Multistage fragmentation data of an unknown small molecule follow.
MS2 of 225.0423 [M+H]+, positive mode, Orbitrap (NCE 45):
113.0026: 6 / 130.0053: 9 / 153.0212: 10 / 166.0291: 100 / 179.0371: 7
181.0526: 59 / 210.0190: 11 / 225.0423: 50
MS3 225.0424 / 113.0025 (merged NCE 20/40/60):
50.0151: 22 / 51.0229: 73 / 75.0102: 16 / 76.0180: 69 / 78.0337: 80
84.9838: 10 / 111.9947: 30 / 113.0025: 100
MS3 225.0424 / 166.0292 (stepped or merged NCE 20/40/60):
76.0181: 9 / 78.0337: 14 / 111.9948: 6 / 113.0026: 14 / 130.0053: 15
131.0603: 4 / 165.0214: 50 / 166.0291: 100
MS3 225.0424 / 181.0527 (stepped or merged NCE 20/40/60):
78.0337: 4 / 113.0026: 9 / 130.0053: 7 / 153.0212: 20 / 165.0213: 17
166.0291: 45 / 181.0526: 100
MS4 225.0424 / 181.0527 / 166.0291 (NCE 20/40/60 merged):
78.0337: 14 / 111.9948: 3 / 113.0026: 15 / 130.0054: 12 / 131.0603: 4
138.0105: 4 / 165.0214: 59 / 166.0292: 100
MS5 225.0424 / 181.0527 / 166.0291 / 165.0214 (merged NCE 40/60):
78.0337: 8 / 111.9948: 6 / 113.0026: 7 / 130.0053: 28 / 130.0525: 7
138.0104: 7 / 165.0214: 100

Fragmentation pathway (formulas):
C10H10ClN2O2+, minus C2H3O2 gives C8H7ClN2+
C10H10ClN2O2+, minus CO2 gives C9H10ClN2+, minus CH3 gives C8H7ClN2+, minus H gives C8H6ClN2+
1. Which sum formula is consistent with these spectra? C10H9ClN2O2
2. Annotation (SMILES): CCc1nc2ccc(Cl)cn2c1C(=O)O
